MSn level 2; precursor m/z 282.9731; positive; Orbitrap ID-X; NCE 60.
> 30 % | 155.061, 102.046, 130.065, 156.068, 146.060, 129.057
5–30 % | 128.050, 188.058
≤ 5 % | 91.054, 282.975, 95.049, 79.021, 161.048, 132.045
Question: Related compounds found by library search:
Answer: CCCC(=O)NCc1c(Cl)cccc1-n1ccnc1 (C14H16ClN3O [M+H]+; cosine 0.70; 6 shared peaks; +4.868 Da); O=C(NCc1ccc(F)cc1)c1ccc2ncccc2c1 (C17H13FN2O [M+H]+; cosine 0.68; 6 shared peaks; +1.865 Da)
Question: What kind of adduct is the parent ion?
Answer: [M+H]+
Question: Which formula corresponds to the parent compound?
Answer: C10H7IN2
Question: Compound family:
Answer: Organoheterocyclic compounds > Diazines > Pyrimidines and pyrimidine derivatives
Question: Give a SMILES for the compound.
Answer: c1cccc(-c2cc(I)ncn2)c1
Question: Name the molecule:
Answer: 4-iodo-6-phenylpyrimidine
